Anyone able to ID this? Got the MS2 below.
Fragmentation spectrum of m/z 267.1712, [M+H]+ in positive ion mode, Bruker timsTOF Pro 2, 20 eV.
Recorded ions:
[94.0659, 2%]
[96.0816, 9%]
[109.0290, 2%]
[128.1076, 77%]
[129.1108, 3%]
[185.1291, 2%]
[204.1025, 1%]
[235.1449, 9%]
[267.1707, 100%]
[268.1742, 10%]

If [M+H]+ is correct, the neutral compound is 267.1712 - 1.0073 = 266.1639 Da.
With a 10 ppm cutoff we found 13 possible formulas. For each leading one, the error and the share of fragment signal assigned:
C7H22N8OS +0.7 ppm, 85%
C14H22N2O3 +3.3 ppm, 87%
C8H23N6O2P +7.2 ppm, 85%
Record: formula C14H22N2O3; mass accuracy +3.3 ppm; RDBE 5; chosen by fragment support.
Interpreting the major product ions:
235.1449 C13H19N2O2+, loss of methanol (CH4O)
128.1076 C7H14NO+, loss of C7H9NO2
96.0816 C6H10N+, loss of C8H13NO3
Annotated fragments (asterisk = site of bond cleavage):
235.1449 *C1CC(CN(C)C(=O)c2ccc(C)o2)N(C)C1
128.1076 *CC1CC(OC)CN1C
96.0816 *CC1CC(*)CN1C
All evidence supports C14H22N2O3 with the connectivity COC1CC(CN(C)C(=O)c2ccc(C)o2)N(C)C1.
